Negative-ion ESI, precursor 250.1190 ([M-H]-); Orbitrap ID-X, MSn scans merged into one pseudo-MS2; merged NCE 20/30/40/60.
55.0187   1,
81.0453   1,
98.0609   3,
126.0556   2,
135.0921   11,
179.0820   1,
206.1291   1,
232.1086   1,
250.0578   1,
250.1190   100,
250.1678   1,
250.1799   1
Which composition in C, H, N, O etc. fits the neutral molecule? C12H17N3O3
Loss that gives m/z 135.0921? C4H5NO3
Anyone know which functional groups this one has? carboxylic acid; lactam; pyrazole
Candidate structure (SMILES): CCN1C(=O)CC(C(=O)O)C1c1cnn(C)c1C
